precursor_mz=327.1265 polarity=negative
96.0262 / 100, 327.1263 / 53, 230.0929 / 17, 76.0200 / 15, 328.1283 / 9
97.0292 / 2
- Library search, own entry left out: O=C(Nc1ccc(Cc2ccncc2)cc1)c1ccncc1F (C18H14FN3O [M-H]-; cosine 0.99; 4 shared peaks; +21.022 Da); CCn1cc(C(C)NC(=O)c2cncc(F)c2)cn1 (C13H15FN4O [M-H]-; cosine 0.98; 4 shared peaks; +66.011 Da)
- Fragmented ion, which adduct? [M-H]-
- Which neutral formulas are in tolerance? C17H17FN4O2 (+0.7 ppm), C9H21FN6O4S (+2.7 ppm), C9H24N6O3S2 (-4.1 ppm), C14H21FN4O2S (-9.6 ppm); 50 CHNOPSFCl formulas within 10 ppm
- Determine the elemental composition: C17H17FN4O2
- Canonical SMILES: CN1C(=O)CC(CNC(=O)c2ccncc2F)C1c1ccncc1
- Instrument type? Bruker timsTOF Pro 2
- CE: stepped 20/40/60 eV
- Collision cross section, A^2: 176.9
